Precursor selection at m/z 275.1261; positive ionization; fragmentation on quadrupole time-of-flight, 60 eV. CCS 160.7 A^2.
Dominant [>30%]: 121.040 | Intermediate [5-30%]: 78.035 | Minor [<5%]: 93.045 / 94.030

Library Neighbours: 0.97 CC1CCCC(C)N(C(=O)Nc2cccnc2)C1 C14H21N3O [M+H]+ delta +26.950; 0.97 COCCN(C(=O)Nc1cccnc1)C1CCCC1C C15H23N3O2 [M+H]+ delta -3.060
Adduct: [M+H]+
Neutral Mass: 274.1178
Candidate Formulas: C12H14N6O2 (+3.6 ppm), C16H18O4 (-6.1 ppm), C7H20FN4O4P (-6.6 ppm); 24 CHNOPSFCl formulas within 10 ppm
Formula: C12H14N6O2
Precursor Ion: C12H15N6O2+
Fragments: 121.040 C6H5N2O+, 94.030 C5H4NO+, 93.045 C5H5N2+, 78.035 C5H4N+
Smiles: n1nccn1C1CN(C(=O)Nc2cccnc2)CC1O
